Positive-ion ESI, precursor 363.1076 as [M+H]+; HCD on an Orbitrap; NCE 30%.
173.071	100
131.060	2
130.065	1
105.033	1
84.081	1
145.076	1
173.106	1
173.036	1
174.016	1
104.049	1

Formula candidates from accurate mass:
C12H11FN10O3 (+1.0 ppm), C13H21F3O6S (-2.1 ppm), C10H24FN4O3PS2 (-2.3 ppm), C17H13F3N4O2 (+3.5 ppm), C22H16ClFN2 (+4.7 ppm); 62 CHNOPSFCl formulas within 5 ppm
What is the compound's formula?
C17H13F3N4O2
Rings/DBs:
12
Connectivity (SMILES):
O=C(NCCc1nnc(-c2ccccc2)o1)c1ccnc(C(F)(F)F)c1
